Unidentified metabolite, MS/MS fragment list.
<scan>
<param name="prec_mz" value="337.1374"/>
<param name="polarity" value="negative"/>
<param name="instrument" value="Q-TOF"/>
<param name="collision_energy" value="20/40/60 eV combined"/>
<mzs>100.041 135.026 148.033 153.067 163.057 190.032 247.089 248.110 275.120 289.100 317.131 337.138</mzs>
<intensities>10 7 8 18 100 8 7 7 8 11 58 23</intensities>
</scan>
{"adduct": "[M-H]-", "formula": "C17H20F2N2O3", "smiles": "CC(=O)N1CC(O)CC1C(=O)NC1(c2ccc(F)cc2F)CCC1"}
